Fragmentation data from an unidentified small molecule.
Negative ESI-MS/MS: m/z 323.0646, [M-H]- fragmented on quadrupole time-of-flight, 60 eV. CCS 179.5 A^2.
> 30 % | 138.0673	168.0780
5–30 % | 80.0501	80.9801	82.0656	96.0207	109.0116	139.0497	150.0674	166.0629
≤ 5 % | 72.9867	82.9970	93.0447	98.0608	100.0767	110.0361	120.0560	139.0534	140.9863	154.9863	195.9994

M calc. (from [M-H]-): 323.0646 + 1.0073 = 324.0719 Da
Elemental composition C13H16N4O2S2 (+1.3 ppm, RDBE 8), picked from 91 formulas within 10 ppm.
Can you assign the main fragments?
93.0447 C5H5N2-, loss of C8H10N2O2S2
82.0656 C5H8N-, loss of C8H7N3O2S2
80.9801 C4HS-, loss of C9H14N4O2S
80.0501 C5H6N-, loss of C8H9N3O2S2
Annotation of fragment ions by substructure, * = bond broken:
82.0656 *CC1CCCN1*
80.9801 *c1ccsc1*
80.0501 *CC1CCCN1*
In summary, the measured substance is Cc1ccsc1-c1nsc(NC(=O)N2CCCC2CO)n1, of composition C13H16N4O2S2.
Heads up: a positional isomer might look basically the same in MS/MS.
